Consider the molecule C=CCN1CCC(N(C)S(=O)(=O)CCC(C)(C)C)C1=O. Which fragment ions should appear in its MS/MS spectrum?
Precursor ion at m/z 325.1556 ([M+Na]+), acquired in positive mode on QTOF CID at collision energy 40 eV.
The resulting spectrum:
tall, > 30 %: 91.0542; 109.0504 [C4H8NNaO+]; 119.0477 [C6H8NaO+]; 123.0496; 161.0695 [C7H10N2NaO+]; 175.0841 [C8H12N2NaO+]; 176.0929 [C8H13N2NaO+]; 190.1338; 226.0525 [C10H12NO3S+]
medium, 5–30 %: 163.0991
CCS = 182.6
